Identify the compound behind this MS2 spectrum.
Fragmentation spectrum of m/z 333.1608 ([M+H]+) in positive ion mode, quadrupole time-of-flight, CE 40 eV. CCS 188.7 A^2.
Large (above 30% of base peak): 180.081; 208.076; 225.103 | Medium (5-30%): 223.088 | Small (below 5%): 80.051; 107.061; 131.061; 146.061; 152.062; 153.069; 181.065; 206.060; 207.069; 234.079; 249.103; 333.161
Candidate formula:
C21H20N2O2
Connectivity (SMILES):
O=C(CC1C=CCC1)NC(c1cccnc1)c1cc2ccccc2o1
